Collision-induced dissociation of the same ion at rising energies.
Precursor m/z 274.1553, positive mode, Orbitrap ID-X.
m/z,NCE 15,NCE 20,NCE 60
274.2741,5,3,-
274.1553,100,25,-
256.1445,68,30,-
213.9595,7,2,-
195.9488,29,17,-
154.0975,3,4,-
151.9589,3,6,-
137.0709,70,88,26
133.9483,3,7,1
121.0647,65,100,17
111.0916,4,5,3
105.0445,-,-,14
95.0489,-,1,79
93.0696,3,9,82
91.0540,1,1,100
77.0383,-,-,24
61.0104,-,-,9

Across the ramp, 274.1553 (C15H20N3O2+) is the base peak at the low end and 91.0540 (C7H7+) at the high end.
{"adduct": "[M+H]+", "fragments": "256.1445 C15H18N3O+, 137.0709 C7H9N2O+, 121.0647 C8H9O+, 105.0445 C6H5N2+, 93.0696 C7H9+, 91.0540 C7H7+, 77.0383 C6H5+", "formula": "C15H19N3O2", "smiles": "CCc1nn(C)cc1C(=O)NCc1ccc(CO)cc1"}
